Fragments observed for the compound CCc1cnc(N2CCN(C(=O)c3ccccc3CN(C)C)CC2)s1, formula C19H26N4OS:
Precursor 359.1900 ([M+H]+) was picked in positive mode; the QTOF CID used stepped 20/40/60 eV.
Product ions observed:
[91.055,22.2] [C7H7+]; [119.050,34.8] [C8H7O+]; [162.092,100.0] [C10H12NO+]; [181.080,6.5] [C9H13N2S+]; [314.132,2.8] [C17H20N3OS+]; [359.191,18.2] [C19H27N4OS+]
